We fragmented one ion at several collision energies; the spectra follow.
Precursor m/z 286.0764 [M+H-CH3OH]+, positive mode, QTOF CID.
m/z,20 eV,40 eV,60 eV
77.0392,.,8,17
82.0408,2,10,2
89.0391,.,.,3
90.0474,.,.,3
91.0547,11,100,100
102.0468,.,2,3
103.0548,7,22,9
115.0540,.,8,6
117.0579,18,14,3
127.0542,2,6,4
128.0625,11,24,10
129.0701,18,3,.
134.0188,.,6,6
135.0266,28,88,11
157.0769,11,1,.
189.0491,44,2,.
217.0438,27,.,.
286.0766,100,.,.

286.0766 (C13H12N5OS+) rules the low-energy spectrum, and 91.0547 (C7H7+) rules the high-energy one.
Give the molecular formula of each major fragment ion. 217.0438 C11H9N2OS+; 189.0491 C10H9N2S+; 135.0266 C8H7S+; 103.0548 C8H7+; 91.0547 C7H7+; 82.0408 C3H4N3+; 77.0392 C6H5+
Give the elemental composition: C14H15N5O2S
Connectivity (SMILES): COC(CSc1nnc(Cn2cncn2)o1)c1ccccc1
Which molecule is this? 2-[(2-methoxy-2-phenylethyl)sulfanyl]-5-[(1H-1,2,4-triazol-1-yl)methyl]-1,3,4-oxadiazole
